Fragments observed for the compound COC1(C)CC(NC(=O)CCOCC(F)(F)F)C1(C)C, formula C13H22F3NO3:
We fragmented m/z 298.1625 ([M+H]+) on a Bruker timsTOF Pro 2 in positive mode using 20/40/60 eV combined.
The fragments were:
# +++ >30%
95.086 [C7H11+],127.112 [C8H15O+],298.163 [C13H23F3NO3+]
# ++ 5-30%
67.054 [C5H7+],93.070 [C7H9+]
# + <5%
65.039 [C5H5+],77.039,91.054 [C7H7+],172.059 [C5H9F3NO2+]
Collision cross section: 168.5
